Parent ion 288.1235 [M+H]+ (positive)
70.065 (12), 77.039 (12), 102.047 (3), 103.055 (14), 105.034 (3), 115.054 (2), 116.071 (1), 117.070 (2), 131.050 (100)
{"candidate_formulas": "C9H17N7O2S (-0.8 ppm), C16H17NO4 (+1.6 ppm), C10H19F2NO6 (-6.3 ppm); 30 CHNOPSFCl formulas within 10 ppm", "formula": "C16H17NO4", "name": "1-[3-(1-benzofuran-2-yl)propanoyl]pyrrolidine-2-carboxylic acid", "smiles": "O=C(O)C1CCCN1C(=O)CCc1cc2ccccc2o1", "instrument": "Bruker timsTOF Pro 2", "collision_energy": "60 eV", "ccs": "165.1"}
